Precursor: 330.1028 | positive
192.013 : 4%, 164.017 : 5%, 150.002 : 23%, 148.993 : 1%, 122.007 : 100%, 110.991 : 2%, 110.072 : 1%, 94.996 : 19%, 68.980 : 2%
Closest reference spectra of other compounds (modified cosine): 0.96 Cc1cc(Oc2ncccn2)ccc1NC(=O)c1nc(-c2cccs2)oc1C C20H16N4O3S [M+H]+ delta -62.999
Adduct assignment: [M+H]+
Based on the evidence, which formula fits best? C15H15N5O2S
Precursor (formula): C15H16N5O2S+
Assign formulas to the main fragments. 164.017 C8H6NOS+; 150.002 C7H4NOS+; 122.007 C6H4NS+
Structure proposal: Cc1oc(-c2cccs2)nc1C(=O)N1CCn2c(C)nnc2C1
Instrument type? Bruker timsTOF Pro 2
Which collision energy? 60 eV
CCS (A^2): 179.7
